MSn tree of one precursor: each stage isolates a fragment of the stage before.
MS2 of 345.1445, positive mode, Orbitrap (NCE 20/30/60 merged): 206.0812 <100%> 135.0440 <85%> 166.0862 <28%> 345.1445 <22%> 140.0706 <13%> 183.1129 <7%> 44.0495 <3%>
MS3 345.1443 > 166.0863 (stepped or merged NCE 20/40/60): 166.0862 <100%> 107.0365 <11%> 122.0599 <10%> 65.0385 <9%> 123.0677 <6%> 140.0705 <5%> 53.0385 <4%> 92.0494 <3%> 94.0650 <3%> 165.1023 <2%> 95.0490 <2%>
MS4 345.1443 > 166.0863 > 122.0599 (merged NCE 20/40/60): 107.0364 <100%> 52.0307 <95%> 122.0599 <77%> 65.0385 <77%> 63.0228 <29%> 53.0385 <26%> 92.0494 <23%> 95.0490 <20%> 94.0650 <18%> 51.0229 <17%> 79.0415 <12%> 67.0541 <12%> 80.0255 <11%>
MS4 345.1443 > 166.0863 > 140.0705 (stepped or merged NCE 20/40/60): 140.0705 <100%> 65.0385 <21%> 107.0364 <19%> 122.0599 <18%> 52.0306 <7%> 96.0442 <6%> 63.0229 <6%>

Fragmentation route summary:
C18H21N2O5+ -(C9H9NO3)-> C9H12NO2+ -(C2H4O)-> C7H8NO+
C18H21N2O5+ -(C9H9NO3)-> C9H12NO2+ -(C2H2)-> C7H10NO2+
In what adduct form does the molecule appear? [M+H]+
Neutral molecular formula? C18H20N2O5
Annotated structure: COc1cc(C)n(CCNC(=O)Cc2ccc3c(c2)OCO3)c(=O)c1
